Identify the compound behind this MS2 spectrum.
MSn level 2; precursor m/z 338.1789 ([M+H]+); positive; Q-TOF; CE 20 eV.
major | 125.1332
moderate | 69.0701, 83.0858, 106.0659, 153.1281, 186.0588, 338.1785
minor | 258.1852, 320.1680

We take [M+H]+, so the intact neutral weighs 338.1789 - 1.0073 = 337.1716 Da.
10 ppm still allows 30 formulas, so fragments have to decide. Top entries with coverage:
C16H21F2N5O +0.6 ppm, 100%
C18H27NO3S +1.4 ppm, 100%
C18H24FNO4 +8.0 ppm, 100%
The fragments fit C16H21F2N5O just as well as C18H27NO3S, but the true formula is C18H27NO3S (+1.4 ppm, RDBE 6).
MS2 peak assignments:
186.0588 C8H12NO2S+, loss of C10H16O
153.1281 C10H17O+, loss of C8H11NO2S
125.1332 C9H17+, loss of C9H11NO3S
106.0659 C7H8N+, loss of C11H20O3S
83.0858 C6H11+, loss of C12H17NO3S
69.0701 C5H9+, loss of C13H19NO3S
Which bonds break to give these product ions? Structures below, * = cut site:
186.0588 *Nc1ccccc1CS(C)(=O)=O
153.1281 *C(=O)C1CC(C)CC(C)(C)C1
125.1332 *C1CC(C)CC(C)(C)C1
106.0659 *Cc1ccccc1N*
Spectrum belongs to N-[2-(methanesulfonylmethyl)phenyl]-3,3,5-trimethylcyclohexane-1-carboxamide (C18H27NO3S); structure given as CC1CC(C(=O)Nc2ccccc2CS(C)(=O)=O)CC(C)(C)C1.
Remember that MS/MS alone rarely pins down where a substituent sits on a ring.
